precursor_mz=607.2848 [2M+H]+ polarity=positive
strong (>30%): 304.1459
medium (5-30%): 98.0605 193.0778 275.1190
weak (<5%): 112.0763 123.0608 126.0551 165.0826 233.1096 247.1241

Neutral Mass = 303.1383
Formula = C16H18FN3O2
Fragments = 304.1459 C16H19FN3O2+; 275.1190 C15H16FN2O2+; 98.0605 C5H8NO+
Smiles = CC1(c2nc(Cc3cccc(C)c3F)no2)CCC(=O)NC1
Instrument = Bruker timsTOF Pro 2
Collision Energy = 40 eV
Ccs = 226.7
